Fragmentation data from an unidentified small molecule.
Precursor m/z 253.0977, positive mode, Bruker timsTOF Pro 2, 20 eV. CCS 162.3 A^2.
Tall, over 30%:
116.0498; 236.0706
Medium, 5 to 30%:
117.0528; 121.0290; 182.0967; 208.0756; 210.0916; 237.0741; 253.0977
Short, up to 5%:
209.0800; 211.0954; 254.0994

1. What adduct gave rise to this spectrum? [M+H]+
2. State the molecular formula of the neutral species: C15H12N2O2
3. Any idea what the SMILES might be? C(#N)c1ccccc1COc1ccc(C(N)=O)cc1
4. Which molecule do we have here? 4-[(2-cyanophenyl)methoxy]benzamide
